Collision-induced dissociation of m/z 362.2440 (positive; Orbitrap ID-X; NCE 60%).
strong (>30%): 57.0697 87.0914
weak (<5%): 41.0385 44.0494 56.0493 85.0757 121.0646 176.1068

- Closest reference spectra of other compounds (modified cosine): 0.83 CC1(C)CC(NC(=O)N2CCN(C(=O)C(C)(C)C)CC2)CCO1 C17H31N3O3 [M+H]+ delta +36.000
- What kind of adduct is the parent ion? [M+H]+
- Mass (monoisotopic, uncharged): 361.2365
- Candidate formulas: C20H31N3O3 (+0.5 ppm), C14H32N7O2P (+3.4 ppm), C18H36NO4P (-4.1 ppm), C15H31F4N3O2 (+4.1 ppm), C13H28FN9O2 (+4.8 ppm); 11 CHNOPSFCl formulas within 5 ppm
- Which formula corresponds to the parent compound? C20H31N3O3
- Formula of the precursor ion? C20H32N3O3+
- Diagnostic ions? 57.0697 = butyl cation
- SMILES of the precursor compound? c1c(CCCNC(=O)N2CCN(C(=O)C(C)(C)C)CC2)cccc1OC
